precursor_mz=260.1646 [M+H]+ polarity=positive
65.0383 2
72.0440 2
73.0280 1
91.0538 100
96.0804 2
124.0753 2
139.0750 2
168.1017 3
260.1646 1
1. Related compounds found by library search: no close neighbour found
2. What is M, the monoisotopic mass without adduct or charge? 259.1572
3. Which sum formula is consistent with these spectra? C16H21NO2
4. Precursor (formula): C16H22NO2+
5. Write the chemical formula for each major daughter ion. 91.0538 C7H7+
6. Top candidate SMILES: c1ccc(CN2CC3CCC(C2)C32OCCO2)cc1
7. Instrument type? Orbitrap ID-X
8. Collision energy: 60% (normalized)
